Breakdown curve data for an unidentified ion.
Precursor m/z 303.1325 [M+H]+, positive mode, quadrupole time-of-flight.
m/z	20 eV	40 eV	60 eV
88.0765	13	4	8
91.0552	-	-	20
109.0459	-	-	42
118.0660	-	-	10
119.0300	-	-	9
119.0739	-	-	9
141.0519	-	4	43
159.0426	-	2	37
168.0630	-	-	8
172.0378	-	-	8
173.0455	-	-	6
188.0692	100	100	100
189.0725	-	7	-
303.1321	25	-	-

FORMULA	C14H17F3N2O2
SMILES	Cc1ccc(NCC(=O)N2CCOCC2)cc1C(F)(F)F
